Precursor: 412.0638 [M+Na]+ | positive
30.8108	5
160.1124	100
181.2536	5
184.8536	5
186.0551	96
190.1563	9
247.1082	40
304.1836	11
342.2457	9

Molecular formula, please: C18H20BrN3O2
For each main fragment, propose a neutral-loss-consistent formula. 186.0551 C11H8NO2+, 160.1124 C11H14N+
Write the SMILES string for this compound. C1(c2ccc(OC)cc2)CCCN1CC(=O)Nc1ccc(Br)cn1
Title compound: N-(5-bromopyridin-2-yl)-2-[2-(4-methoxyphenyl)pyrrolidin-1-yl]acetamide
Instrument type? Bruker timsTOF Pro 2
Which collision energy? stepped 20/40/60 eV
CCS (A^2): 206.4
